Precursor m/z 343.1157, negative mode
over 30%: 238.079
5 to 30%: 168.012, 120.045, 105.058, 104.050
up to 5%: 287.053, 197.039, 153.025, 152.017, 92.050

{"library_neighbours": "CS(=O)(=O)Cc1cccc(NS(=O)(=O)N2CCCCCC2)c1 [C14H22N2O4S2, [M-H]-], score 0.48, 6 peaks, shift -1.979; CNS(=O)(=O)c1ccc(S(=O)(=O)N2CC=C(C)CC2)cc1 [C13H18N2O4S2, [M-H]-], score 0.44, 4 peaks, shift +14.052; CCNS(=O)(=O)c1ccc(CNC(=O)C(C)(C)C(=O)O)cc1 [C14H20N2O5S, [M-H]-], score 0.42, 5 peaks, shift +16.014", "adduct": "[M-H]-", "neutral_mass": "344.1228", "formula": "C15H24N2O3S2", "fragments": "238.079 C11H14N2O2S-; 168.012 C7H6NO2S-; 152.017 C7H6NOS-; 105.058 C7H7N-; 104.050 C7H6N-", "smiles": "CC(C)(C)S(=O)Cc1cccc(NS(=O)(=O)N2CCCC2)c1", "instrument": "Bruker timsTOF Pro 2", "collision_energy": "40 eV", "ccs": "180.1"}
